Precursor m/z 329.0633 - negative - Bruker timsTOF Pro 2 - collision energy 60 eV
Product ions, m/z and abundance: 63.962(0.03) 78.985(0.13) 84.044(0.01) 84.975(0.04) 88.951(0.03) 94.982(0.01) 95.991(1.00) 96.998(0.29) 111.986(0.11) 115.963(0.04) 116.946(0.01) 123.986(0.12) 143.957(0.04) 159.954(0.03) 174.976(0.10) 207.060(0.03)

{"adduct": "[M-H]-", "precursor_ion": "C13H17N2O4S2-", "fragments": "174.976 C5H5NO2S2-; 159.954 C4H2NO2S2-; 143.957 C4H2NOS2-; 123.986 C5H2NOS-; 115.963 C3H2NS2-; 95.991 C4H2NS-; 78.985 CH3O2S-; 63.962 O2S-", "formula": "C13H18N2O4S2", "smiles": "CCC(C(=O)Nc1sccc1S(C)(=O)=O)N1CCCC1=O"}
